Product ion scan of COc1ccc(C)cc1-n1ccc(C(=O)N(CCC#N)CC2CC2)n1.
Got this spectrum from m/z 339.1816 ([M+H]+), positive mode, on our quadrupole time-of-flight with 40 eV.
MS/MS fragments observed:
HIGH [> 30 %]	215.0824
MID [5–30 %]	172.0642 / 200.0589
LOW [≤ 5 %]	143.0618 / 144.0690 / 156.0691
Collision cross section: 183.3
